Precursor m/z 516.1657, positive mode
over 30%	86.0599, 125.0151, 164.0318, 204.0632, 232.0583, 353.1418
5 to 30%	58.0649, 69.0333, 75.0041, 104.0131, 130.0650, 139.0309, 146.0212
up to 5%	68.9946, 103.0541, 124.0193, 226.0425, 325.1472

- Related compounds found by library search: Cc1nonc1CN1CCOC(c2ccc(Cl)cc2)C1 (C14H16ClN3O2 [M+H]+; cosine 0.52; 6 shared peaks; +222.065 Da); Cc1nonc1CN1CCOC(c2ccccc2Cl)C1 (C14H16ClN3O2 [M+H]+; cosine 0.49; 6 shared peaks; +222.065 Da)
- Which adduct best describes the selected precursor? [M+H]+
- Formulas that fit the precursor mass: C27H25ClF3N3O2 (-0.6 ppm), C22H31ClN3O7P (-0.8 ppm), C19H34NO11PS (-1.2 ppm), C19H24ClF2N9O4 (-4.6 ppm); 206 CHNOPSFCl formulas within 5 ppm
- What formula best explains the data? C27H25ClF3N3O2
- Formula, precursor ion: C27H26ClF3N3O2+
- Are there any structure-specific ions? 125.0151 = chlorobenzyl
- Please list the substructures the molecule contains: amide, nitrile, benzene ring, pyridine, trifluoromethyl, aryl chloride
- Suggested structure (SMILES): CC(NC(=O)C(C)(C)Oc1ccc(C(F)(F)F)cn1)C(Cc1ccc(Cl)cc1)c1cccc(C#N)c1
- Which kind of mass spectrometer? Orbitrap ID-X, MSn scans merged into one pseudo-MS2
- Collision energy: merged NCE 15/20/40/60
